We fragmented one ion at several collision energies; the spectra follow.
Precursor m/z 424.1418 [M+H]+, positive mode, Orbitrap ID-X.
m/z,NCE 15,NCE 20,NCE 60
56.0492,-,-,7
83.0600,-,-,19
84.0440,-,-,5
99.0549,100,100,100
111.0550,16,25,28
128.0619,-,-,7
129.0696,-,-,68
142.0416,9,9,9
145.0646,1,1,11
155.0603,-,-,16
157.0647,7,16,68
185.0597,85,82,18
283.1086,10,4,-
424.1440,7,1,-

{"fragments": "283.1086 C16H15N2O3+, 185.0597 C12H9O2+, 157.0647 C11H9O+, 145.0646 C10H9O+, 129.0696 C10H9+, 111.0550 C5H7N2O+, 99.0549 C4H7N2O+, 83.0600 C4H7N2+", "formula": "C23H22ClN3O3", "smiles": "CC(CC(=O)Nc1cccc(Cl)c1C)=NNC(=O)COc1ccc2ccccc2c1"}
